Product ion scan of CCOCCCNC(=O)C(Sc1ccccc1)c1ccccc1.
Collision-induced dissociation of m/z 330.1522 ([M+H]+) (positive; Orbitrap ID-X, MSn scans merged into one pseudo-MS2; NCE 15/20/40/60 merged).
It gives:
mz <- c(90.046, 91.054, 118.041, 120.081, 175.099, 192.138, 284.110, 330.151)
intensity <- c(384, 519, 999, 286, 866, 314, 621, 206)
